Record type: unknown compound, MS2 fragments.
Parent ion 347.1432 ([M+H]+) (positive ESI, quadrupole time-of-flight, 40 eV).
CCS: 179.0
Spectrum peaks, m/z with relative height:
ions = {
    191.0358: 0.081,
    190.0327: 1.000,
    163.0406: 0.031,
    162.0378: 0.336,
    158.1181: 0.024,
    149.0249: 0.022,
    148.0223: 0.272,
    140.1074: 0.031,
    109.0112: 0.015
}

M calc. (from [M+H]+): 347.1432 - 1.0073 = 346.1359 Da
The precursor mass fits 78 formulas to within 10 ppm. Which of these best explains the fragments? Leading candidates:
C9H24FN6O3PS +2.0 ppm, 61%
C12H21F3N2O6 +2.2 ppm, 95%
C18H22N2O3S +2.3 ppm, 93%
C10H18N8O6 +2.9 ppm, 77%
C9H27N6O2PS2 -4.4 ppm, 61%
C18H22N2O3S or C12H21F3N2O6? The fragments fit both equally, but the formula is C18H22N2O3S (+2.3 ppm, RDBE 9).
Which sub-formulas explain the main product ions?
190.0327 C10H8NOS+, loss of C8H15NO2
162.0378 C9H8NS+, loss of C9H15NO3
148.0223 C8H6NS+, loss of C10H17NO3
140.1074 C8H14NO+, loss of C10H9NO2S
Match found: C18H22N2O3S / c12ccccc1sc(CCC(=O)N1CCCCC1CCC(=O)O)n2
